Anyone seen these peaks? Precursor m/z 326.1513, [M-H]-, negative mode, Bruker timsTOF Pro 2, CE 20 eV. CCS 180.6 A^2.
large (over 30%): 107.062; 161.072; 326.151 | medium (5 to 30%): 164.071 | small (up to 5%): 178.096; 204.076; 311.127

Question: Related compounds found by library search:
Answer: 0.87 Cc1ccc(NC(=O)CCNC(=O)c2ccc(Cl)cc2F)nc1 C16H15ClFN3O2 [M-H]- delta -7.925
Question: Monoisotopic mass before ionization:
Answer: 327.1583
Question: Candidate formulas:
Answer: C10H23ClFN7O2 (0.0 ppm), C18H21N3O3 (+0.9 ppm), C13H24F3N3OS (-2.0 ppm), C15H25ClF3NO (+2.7 ppm), C11H26FN5OS2 (+7.0 ppm); 37 CHNOPSFCl formulas within 10 ppm
Question: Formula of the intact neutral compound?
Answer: C18H21N3O3
Question: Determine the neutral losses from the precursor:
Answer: CH3 (a methyl radical) to 311.127
Question: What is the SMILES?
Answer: COC(C(=O)NCCC(=O)Nc1cccc(C)n1)c1ccccc1
